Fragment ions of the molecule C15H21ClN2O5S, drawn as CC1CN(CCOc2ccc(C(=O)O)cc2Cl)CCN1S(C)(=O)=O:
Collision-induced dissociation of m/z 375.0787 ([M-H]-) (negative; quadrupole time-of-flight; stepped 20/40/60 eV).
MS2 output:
+++ > 30 %: 375.0777 / 126.9951
++ 5–30 %: 78.9854
+ ≤ 5 %: 177.0701 / 262.1279
Collision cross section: 200.7
